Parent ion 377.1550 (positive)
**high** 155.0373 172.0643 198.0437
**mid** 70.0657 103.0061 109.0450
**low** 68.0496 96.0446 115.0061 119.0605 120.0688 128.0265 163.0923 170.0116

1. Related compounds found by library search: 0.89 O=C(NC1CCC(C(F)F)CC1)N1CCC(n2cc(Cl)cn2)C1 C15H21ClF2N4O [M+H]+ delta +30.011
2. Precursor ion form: [M+H]+
3. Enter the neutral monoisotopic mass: 376.1466
4. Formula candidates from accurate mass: C24H21FO3 (+0.7 ppm), C19H22ClFN4O (+2.9 ppm), C11H28N4O6S2 (+7.2 ppm), C13H27Cl2FN4O3 (+8.8 ppm); 107 CHNOPSFCl formulas within 10 ppm
5. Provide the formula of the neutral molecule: C19H22ClFN4O
6. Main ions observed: 198.0437 C8H9ClN3O+, 155.0373 C7H8ClN2+, 109.0450 C7H6F+, 103.0061 C3H4ClN2+, 70.0657 C4H8N+
7. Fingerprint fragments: 109.0450 = fluorobenzyl, 70.0657 = pyrrolinium (proline/pyrrolidine immonium)
8. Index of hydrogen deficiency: 10
9. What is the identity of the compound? 3-(4-chloro-1H-pyrazol-1-yl)-N-{[1-(4-fluorophenyl)cyclobutyl]methyl}pyrrolidine-1-carboxamide
10. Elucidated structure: O=C(NCC1(c2ccc(F)cc2)CCC1)N1CCC(n2cc(Cl)cn2)C1
11. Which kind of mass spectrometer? Bruker timsTOF Pro 2
12. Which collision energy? 40 eV
13. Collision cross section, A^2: 178.8
